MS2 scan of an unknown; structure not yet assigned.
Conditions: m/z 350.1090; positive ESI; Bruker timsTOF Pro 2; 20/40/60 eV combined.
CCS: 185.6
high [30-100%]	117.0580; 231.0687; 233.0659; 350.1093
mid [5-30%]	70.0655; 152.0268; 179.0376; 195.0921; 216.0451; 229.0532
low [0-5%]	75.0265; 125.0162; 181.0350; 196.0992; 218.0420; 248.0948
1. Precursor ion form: [M+H]+
2. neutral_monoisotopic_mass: 349.1016
3. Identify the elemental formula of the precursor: C17H21ClN3OS+
4. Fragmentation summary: 231.0687 C13H12ClN2+, 229.0532 C13H10ClN2+, 179.0376 C9H8ClN2+
5. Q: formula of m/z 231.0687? C13H12ClN2+
6. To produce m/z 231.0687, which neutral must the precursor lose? C4H9NOS
7. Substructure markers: 70.0655 = pyrrolinium (proline/pyrrolidine immonium)
8. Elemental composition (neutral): C17H20ClN3OS
9. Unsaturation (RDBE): 9
10. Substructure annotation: amide, thioether, benzene ring, pyrrolidine, imidazole, aryl chloride
11. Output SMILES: CSC(C)C(=O)N1CCCC1c1nc(-c2ccc(Cl)cc2)c[nH]1
